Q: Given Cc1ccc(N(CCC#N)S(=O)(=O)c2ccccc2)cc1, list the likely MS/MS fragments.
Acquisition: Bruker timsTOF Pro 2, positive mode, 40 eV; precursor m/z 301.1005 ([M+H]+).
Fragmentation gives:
Minor (up to 5%): 79.0536 [C6H7+], 90.0463 [C7H6+], 105.0319, 134.0590, 134.0898, 143.0750, 144.0663 [C9H8N2+], 144.0828 | Intermediate (5 to 30%): 91.0537 [C7H7+], 120.0799 [C8H10N+], 161.1022 | Dominant (over 30%): 159.0924 [C10H11N2+]
Ion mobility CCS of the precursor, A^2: 167.9
